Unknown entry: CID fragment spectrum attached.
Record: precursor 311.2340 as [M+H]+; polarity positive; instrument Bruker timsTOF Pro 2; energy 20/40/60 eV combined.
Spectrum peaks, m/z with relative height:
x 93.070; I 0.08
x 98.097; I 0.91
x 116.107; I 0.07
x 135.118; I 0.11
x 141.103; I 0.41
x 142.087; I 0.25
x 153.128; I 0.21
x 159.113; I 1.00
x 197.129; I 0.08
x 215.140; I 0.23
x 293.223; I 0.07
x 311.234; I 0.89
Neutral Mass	310.2256
Precursor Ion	C17H31N2O3+
Fragments	159.113 C7H15N2O2+; 141.103 C7H13N2O+; 98.097 C6H12N+
Formula	C17H30N2O3
Rdbe	4
Groups	alcohol, urea, piperidine
Smiles	CC1(O)CCCN(C(=O)NC2CCOC3(CCCCC3)C2)C1
Name	3-hydroxy-3-methyl-N-{1-oxaspiro[5.5]undecan-4-yl}piperidine-1-carboxamide
